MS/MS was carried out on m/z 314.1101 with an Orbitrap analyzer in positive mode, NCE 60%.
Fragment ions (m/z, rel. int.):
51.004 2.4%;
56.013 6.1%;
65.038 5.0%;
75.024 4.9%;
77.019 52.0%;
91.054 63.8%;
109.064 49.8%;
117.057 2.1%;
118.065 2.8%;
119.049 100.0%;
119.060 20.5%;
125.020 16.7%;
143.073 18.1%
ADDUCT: [M+H]+
FORMULA: C14H14F3N3O2
SMILES: Cc1cccc(-c2nc(CNC(=O)CCC(F)(F)F)no2)c1
NAME: 4,4,4-trifluoro-N-{[5-(3-methylphenyl)-1,2,4-oxadiazol-3-yl]methyl}butanamide
